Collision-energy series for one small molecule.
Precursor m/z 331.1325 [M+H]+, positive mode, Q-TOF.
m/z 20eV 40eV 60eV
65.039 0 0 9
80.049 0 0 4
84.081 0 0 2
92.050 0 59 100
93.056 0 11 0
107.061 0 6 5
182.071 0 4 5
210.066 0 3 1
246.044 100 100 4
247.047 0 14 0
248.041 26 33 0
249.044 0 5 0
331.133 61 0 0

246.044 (C12H9ClN3O+) dominates at low energy and 92.050 (C6H6N+) at high energy.
Major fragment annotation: 246.044 C12H9ClN3O+, 92.050 C6H6N+
Predicted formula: C17H19ClN4O
Proposed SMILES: C1CCN(C(=O)c2cnc(NCc3cccnc3)c(Cl)c2)CC1
